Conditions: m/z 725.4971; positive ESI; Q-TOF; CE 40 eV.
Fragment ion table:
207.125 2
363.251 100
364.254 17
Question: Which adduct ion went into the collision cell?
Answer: [2M+H]+
Question: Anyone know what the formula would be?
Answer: C18H30N6O2
Question: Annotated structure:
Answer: CCCN1CCCN(C(=O)NC2CCc3nnc(C(C)C)n3C2)CC1=O
